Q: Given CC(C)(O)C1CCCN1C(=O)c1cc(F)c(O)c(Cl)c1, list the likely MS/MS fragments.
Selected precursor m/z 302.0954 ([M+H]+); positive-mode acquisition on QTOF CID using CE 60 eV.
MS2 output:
|m/e|Relative (%)|label|
|-----|-----|-----|
|81.014|12|C5H2F+|
|84.081|3|C5H10N+|
|90.975|9||
|96.081|3|C6H10N+|
|97.089|5|C6H11N+|
|109.009|22|C6H2FO+|
|112.113|9|C7H14N+|
|116.991|100|C5H3ClF+|
|144.986|17|C6H3ClFO+|
|172.980|32|C7H3ClFO2+|
Ion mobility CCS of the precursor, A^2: 166.6
